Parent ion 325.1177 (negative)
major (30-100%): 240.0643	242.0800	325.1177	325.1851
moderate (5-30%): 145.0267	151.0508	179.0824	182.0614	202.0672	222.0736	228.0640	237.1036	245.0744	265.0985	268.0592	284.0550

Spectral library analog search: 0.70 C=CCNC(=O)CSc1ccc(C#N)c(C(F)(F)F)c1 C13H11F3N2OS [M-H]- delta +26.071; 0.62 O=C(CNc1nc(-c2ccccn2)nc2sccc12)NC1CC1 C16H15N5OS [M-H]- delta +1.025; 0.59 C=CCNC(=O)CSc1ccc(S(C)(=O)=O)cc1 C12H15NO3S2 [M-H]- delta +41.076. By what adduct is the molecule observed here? [M-H]-. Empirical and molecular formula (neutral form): C16H17F3N2O2. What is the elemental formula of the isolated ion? C16H16F3N2O2-. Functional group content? amide; benzene ring; pyrrolidine; trifluoromethyl. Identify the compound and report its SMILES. O=C(NC1CC1)C1CCCN1C(=O)c1cccc(C(F)(F)F)c1. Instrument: Orbitrap ID-X. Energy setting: NCE 20.
